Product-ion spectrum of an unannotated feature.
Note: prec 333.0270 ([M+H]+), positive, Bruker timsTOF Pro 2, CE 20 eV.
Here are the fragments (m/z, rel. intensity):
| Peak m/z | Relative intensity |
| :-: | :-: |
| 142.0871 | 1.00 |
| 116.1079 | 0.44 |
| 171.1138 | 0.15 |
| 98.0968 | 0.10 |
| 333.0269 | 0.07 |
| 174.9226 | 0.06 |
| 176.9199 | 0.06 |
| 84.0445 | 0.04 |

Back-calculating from [M+H]+, 333.0270 - 1.0073 yields a neutral mass of 332.0197 Da.
Allowing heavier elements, C12H17BrN2O2S fits at +0.9 ppm (RDBE 5).
Interpreting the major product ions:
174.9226 C5H4BrS+, loss of C7H14N2O2
171.1138 C8H15N2O2+, loss of C4H3BrS
142.0871 C7H12NO2+, loss of C5H6BrNS
116.1079 C6H14NO+, loss of C6H4BrNOS
98.0968 C6H12N+, loss of C6H6BrNO2S
Parts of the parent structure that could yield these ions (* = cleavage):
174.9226 *Cc1cc(Br)cs1
171.1138 *CNC(=O)N1CC(C)OC(C)C1
142.0871 *C(=O)N1CC(C)OC(C)C1
116.1079 *N1CC(C)OC(C)C1
Which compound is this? N-[(4-bromothiophen-2-yl)methyl]-2,6-dimethylmorpholine-4-carboxamide, C12H17BrN2O2S, SMILES CC1CN(C(=O)NCc2cc(Br)cs2)CC(C)O1.
